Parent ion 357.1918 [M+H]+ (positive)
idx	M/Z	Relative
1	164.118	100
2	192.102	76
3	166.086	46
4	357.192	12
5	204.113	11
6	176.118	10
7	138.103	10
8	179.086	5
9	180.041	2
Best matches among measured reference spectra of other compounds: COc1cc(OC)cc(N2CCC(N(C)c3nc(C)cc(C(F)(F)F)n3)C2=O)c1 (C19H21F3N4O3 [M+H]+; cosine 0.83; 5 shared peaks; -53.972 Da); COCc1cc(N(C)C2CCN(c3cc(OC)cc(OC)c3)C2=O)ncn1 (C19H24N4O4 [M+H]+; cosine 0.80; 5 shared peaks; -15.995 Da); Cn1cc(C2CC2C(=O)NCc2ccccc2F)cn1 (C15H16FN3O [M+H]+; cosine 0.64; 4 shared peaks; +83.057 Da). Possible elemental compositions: C19H24N4O3 (-0.9 ppm), C16H33FO3S2 (-2.8 ppm), C18H28O7 (+2.9 ppm), C12H29FN6OS2 (+4.8 ppm); 25 CHNOPSFCl formulas within 5 ppm. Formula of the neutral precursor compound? C19H24N4O3. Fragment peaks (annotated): 204.113 C11H14N3O+, 192.102 C11H14NO2+, 176.118 C10H14N3+, 166.086 C9H12NO2+, 164.118 C9H14N3+. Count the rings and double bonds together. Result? 10. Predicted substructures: lactam; methoxy; benzene ring; pyrimidine. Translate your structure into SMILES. O=C1C(N(C)c2nc(C)cc(C)n2)CCN1c1cc(OC)cc(OC)c1. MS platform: Orbitrap ID-X. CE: NCE 30%.
